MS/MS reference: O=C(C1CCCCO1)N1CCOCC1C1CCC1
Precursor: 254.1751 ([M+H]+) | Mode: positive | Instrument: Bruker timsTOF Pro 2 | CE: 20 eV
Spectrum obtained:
strong (>30%): 85.0649 156.1028 254.1757
medium (5-30%): 142.1231 174.1131
weak (<5%): 67.0542 72.0443 81.0700
